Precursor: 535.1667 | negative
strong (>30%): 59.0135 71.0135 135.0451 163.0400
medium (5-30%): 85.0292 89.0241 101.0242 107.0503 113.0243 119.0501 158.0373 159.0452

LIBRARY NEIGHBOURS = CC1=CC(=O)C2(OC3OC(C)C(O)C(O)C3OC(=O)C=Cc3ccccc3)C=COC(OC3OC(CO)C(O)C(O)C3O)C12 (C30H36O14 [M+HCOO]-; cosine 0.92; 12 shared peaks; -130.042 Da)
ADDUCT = [M+HCOO]-
NEUTRAL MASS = 490.1686
CANDIDATE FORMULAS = C21H30O13 (-0.3 ppm), C15H29ClF2N8O4S (-0.8 ppm), C19H31F4N2O4PS (+1.4 ppm), C15H31N4O12P (+1.8 ppm); 183 CHNOPSFCl formulas within 5 ppm
FORMULA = C21H30O13
DIAGNOSTIC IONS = 113.0243 = hexuronic-acid or hexose ring fragment; 59.0135 = acetate or sugar cross-ring ion
NP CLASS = Terpenoids; Monoterpenoids
GROUPS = ketone, alcohol, glycoside
SMILES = CC1=CC(=O)C2(OC3OC(C)C(O)C(O)C3O)C=COC(OC3OC(CO)C(O)C(O)C3O)C12
NAME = Teucardoside
MAIN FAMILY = Lamiaceae
INSTRUMENT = Orbitrap ID-X
COLLISION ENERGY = 60% (normalized)
